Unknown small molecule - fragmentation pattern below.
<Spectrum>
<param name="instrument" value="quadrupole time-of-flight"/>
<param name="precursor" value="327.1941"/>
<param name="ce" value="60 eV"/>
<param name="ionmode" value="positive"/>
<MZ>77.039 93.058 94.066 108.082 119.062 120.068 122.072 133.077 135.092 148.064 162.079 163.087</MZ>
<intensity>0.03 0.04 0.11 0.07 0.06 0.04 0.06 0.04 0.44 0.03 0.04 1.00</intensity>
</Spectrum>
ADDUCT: [M+H]+
NEUTRAL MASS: 326.1855
PRECURSOR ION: C17H23N6O+
FRAGMENTS: 163.087 C9H11N2O+; 135.092 C8H11N2+; 122.072 C6H8N3+; 119.062 C7H7N2+; 108.082 C7H10N+
FORMULA: C17H22N6O
RDBE: 10
GROUPS: aniline nitrogen; urea; pyridine; piperazine; pyrimidine
SMILES: Cc1cc(C)c(NC(=O)N2CCN(c3ncccn3)CC2)c(C)n1
